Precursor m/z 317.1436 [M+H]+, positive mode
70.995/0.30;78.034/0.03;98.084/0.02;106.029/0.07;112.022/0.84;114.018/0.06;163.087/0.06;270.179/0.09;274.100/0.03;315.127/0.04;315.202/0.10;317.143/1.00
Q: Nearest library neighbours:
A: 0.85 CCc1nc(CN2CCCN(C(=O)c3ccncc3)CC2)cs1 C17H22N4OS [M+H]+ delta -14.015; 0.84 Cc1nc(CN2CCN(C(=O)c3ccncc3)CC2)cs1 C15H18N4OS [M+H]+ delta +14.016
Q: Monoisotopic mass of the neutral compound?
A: 316.1358
Q: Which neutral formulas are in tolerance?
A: C16H20N4OS (+1.7 ppm), C15H22ClFN2O2 (+3.0 ppm), C14H22FN2O3P (+3.5 ppm), C13H18F2N4O3 (+5.1 ppm), C13H26F2O2S2 (+6.6 ppm); 43 CHNOPSFCl formulas within 10 ppm
Q: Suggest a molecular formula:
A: C16H20N4OS
Q: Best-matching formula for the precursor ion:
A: C16H21N4OS+
Q: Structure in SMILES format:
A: Cc1nc(CN2CCCN(C(=O)c3ccncc3)CC2)cs1
Q: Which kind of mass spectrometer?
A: Bruker timsTOF Pro 2
Q: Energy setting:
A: 20/40/60 eV combined
Q: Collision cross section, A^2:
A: 171.7
